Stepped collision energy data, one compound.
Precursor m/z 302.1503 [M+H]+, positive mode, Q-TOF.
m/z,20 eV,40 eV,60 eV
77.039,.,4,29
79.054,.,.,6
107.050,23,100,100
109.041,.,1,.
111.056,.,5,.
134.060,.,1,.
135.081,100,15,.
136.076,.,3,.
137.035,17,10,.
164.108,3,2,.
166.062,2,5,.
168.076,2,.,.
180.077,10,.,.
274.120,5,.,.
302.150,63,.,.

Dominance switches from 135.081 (C9H11O+) to 107.050 (C7H7O+) across the collision energy range.
Fragments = 180.077 C8H10N3O2+, 137.035 C6H5N2O2+, 135.081 C9H11O+, 107.050 C7H7O+, 77.039 C6H5+
Formula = C16H19N3O3
Name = N-[(4-ethoxyphenyl)methyl]-N,1-dimethyl-6-oxo-1,6-dihydropyridazine-3-carboxamide
Smiles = CCOc1ccc(CN(C)C(=O)c2ccc(=O)n(C)n2)cc1
